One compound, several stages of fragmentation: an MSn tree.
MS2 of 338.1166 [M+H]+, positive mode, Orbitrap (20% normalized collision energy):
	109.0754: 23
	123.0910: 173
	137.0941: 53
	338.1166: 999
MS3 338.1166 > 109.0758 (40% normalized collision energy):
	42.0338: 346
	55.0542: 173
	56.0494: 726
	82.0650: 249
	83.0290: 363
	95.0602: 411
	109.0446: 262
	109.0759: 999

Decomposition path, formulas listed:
C15H20N3O4S+ -(C9H11NO4S)-> C6H9N2+
Deduce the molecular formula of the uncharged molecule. C15H19N3O4S
Elucidated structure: COC(=O)c1ccc(S(=O)(=O)NCCc2cc(C)n(C)n2)cc1
